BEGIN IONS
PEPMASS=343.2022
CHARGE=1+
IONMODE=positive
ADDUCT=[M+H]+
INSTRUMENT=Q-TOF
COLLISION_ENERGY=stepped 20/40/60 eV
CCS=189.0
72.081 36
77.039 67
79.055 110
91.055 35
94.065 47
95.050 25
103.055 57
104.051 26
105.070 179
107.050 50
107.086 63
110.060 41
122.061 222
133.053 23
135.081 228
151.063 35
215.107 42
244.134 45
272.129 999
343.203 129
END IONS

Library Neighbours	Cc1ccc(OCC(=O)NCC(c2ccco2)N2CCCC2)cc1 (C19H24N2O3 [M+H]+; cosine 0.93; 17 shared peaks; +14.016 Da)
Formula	C20H26N2O3
Fragments	272.129 C16H18NO3+, 135.081 C9H11O+, 122.061 C7H8NO+, 105.070 C8H9+, 79.055 C6H7+
Diagnostic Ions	107.050 = hydroxybenzyl; 77.039 = phenyl
Rdbe	9
Smiles	c1cc(CC)ccc1OCC(=O)NCC(c1ccco1)N1CCCC1
Name	2-(4-ethylphenoxy)-N-[2-(furan-2-yl)-2-(pyrrolidin-1-yl)ethyl]acetamide
